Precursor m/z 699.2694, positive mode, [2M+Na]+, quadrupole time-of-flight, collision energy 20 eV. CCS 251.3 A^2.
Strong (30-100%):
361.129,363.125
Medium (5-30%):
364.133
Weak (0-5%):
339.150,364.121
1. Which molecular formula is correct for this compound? C17H23ClN2O3
2. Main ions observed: 361.129 C17H23ClN2NaO3+
